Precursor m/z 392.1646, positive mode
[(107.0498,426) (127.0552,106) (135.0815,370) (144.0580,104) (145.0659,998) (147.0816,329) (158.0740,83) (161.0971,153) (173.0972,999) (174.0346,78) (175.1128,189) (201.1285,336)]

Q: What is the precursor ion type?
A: [M+H]+
Q: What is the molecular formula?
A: C19H25N3O4S
Q: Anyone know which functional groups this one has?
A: sulfonamide, benzene ring, pyridine
Q: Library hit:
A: 2-({[4-(4-ethoxyphenyl)oxan-4-yl]methyl}amino)pyridine-3-sulfonamide
Q: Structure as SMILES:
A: CCOc1ccc(C2(CNc3ncccc3S(N)(=O)=O)CCOCC2)cc1
Q: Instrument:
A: Bruker timsTOF Pro 2
Q: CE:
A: 40 eV
Q: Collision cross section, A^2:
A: 190.6
